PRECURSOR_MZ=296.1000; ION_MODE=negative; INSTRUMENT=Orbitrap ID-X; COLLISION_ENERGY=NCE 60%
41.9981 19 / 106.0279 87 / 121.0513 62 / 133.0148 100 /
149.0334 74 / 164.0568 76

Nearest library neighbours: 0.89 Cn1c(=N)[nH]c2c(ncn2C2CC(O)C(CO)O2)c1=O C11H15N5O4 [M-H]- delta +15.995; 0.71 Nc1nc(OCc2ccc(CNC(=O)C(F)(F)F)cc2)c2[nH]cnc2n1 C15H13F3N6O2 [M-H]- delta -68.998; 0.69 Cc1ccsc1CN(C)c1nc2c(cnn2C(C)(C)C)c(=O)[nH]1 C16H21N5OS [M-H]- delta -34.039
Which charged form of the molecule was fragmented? [M-H]-
MolecularFormula: C11H15N5O5
Best-matching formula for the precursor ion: C11H14N5O5-
For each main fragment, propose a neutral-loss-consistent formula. 121.0513 C4H9O4-, 106.0279 C4H2N4-, 41.9981 CNO-
Any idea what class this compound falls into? Nucleosides, nucleotides, and analogues / Purine nucleosides
Biosynthetic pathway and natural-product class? Carbohydrates > Nucleosides > Purine nucleos(t)ides
Proposed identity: N2-methyl-guanosine
Compound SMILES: CNc1nc(=O)c2ncn(C3OC(CO)C(O)C3O)c2[nH]1
Which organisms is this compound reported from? Lactobacillus acidophilus
